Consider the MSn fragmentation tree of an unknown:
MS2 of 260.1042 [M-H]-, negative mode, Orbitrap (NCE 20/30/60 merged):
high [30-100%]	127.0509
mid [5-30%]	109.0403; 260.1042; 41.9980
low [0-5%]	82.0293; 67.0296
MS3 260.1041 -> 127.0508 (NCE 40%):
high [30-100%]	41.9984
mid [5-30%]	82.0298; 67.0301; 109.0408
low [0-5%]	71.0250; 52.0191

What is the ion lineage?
C13H14N3O3- -(C8H7NO)-> C5H7N2O2-
formula	C13H15N3O3
smiles	O=C1CCC(NC(=O)CCc2cccnc2)C(=O)N1
